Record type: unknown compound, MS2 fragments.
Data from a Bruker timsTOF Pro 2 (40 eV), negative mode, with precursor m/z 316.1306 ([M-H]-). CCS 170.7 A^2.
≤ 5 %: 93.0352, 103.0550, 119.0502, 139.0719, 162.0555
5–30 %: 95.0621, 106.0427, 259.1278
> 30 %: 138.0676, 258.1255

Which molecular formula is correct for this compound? C16H19N3O4
What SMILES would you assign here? Cc1c(C(=O)NCCc2ccc(OCC(=O)O)cc2)cnn1C
